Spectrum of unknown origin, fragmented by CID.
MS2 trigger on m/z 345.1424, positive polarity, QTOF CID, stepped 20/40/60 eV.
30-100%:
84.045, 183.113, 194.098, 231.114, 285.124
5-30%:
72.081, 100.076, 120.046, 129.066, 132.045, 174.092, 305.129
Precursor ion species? [M+H]+. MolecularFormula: C16H19F3N2O3. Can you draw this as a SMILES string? CCC(CNC(=O)C1CCC(=O)N1)Oc1ccccc1C(F)(F)F.
